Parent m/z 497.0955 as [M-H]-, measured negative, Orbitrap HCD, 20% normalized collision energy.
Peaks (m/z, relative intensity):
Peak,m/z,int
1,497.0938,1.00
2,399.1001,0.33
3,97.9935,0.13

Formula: C23H22N4O5S2
Name: ethyl 2-methyl-5-oxo-1-phenyl-4-[4-(1,3-thiazol-2-ylsulfamoyl)anilino]pyrrole-2-carboxylate
Smiles: CCOC(=O)C1(C)C=C(Nc2ccc(S(=O)(=O)Nc3nccs3)cc2)C(=O)N1c1ccccc1
